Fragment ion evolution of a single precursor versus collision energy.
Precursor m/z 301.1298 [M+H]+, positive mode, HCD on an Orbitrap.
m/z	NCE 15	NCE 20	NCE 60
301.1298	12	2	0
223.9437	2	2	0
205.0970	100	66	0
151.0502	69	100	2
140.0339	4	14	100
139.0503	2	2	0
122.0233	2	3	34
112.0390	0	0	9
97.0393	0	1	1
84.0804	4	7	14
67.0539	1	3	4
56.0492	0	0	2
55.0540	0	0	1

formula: C15H16N4O3
smiles: O=C(c1ccc[nH]c1=O)N1CCC(Oc2cnccn2)CC1
